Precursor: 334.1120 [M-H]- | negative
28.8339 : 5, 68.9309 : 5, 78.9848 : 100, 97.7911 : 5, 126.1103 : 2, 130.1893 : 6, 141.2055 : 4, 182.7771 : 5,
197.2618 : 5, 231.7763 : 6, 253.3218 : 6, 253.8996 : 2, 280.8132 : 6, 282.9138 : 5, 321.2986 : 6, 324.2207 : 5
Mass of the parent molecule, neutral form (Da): 335.1191. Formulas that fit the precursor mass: C8H23FN5O4PS (+0.1 ppm), C17H21NO4S (+0.4 ppm), C7H17ClF3N9O (-1.2 ppm), C16H19FN3O2P (-1.8 ppm), C13H21NO9 (-7.0 ppm); 57 CHNOPSFCl formulas within 10 ppm. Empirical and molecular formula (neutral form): C17H21NO4S. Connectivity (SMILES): Cc1cc(C)cc(C(C)NC(=O)c2ccc(CS(C)(=O)=O)o2)c1. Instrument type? Bruker timsTOF Pro 2. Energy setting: 40 eV. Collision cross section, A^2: 193.1.
